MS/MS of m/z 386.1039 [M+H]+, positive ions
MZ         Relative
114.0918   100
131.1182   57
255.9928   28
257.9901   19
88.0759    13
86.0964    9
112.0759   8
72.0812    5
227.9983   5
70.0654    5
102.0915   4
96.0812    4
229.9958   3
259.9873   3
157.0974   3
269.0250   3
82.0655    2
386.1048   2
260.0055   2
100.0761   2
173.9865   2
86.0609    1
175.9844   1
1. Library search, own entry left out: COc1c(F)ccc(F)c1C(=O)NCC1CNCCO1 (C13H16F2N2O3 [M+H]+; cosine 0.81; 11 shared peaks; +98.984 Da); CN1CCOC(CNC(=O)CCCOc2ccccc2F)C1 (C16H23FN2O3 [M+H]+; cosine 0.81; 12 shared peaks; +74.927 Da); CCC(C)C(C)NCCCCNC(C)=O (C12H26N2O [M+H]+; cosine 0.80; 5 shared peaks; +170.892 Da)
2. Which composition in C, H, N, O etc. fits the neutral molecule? C17H21Cl2N3O3
3. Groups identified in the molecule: amide; lactam; tertiary amine; benzene ring; morpholine; aryl chloride
4. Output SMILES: CN1CCOC(CNC(=O)C2CCN(c3ccc(Cl)c(Cl)c3)C2=O)C1
5. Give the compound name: 1-(3,4-dichlorophenyl)-N-[(4-methylmorpholin-2-yl)methyl]-2-oxopyrrolidine-3-carboxamide
6. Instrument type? Bruker timsTOF Pro 2
7. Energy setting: 40 eV
8. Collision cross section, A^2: 187.4
